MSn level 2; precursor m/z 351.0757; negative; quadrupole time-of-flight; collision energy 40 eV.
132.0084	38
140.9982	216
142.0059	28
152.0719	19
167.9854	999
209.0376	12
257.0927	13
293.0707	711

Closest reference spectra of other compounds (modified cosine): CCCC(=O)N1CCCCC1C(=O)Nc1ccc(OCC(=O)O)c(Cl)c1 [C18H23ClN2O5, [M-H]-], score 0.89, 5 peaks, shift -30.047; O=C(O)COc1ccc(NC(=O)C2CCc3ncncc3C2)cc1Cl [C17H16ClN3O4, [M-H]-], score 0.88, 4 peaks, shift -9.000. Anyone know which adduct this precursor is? [M-H]-. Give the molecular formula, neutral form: C16H17ClN2O5. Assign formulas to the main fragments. 293.0707 C14H14ClN2O3-, 167.9854 C7H3ClNO2-, 132.0084 C7H2NO2-. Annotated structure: Cc1noc(C)c1C(C)C(=O)Nc1ccc(OCC(=O)O)c(Cl)c1.
